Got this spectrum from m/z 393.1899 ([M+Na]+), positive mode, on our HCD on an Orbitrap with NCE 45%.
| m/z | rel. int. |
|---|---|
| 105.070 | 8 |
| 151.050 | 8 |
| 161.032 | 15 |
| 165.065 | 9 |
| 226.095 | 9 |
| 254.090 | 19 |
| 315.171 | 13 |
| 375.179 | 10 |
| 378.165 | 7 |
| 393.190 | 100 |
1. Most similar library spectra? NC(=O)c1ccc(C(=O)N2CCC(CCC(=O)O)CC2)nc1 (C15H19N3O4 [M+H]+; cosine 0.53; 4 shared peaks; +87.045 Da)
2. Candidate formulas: C20H26N4O3 (+0.5 ppm), C13H26N10OS (-1.3 ppm), C14H32Cl2N6O (-2.1 ppm), C17H33ClF2N2S (-3.8 ppm), C13H23FN10O2 (+4.7 ppm); 29 CHNOPSFCl formulas within 5 ppm
3. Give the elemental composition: C20H26N4O3
4. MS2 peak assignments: 375.179 C20H24N4NaO2+; 254.090 C12H13N3NaO2+; 226.095 C11H13N3NaO+; 161.032 C6H6N2NaO2+; 151.050 C7H7N2O2+
5. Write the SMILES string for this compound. Cc1c(NC(=O)CNC(=O)C2CCCCC2)c(=O)n(-c2ccccc2)n1C
